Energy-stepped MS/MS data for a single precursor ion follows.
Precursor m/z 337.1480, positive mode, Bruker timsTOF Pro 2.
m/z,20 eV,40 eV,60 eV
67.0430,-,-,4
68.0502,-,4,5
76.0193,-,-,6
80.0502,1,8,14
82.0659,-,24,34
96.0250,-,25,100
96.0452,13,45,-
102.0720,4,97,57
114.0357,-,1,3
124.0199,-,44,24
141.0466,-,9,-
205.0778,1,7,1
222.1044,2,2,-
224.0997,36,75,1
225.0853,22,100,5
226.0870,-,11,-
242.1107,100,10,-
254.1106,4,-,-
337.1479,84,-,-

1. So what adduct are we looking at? [M+H]+
2. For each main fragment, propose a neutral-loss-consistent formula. 242.1107 C11H14F2N3O+; 225.0853 C11H11F2N2O+; 224.0997 C11H12F2N3+; 102.0720 C5H9FN+; 82.0659 C5H8N+
3. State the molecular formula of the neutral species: C16H18F2N4O2
4. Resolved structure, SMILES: C1C(F)CN(Cc2cnoc2C)C1CNC(=O)c1ccc(F)cn1
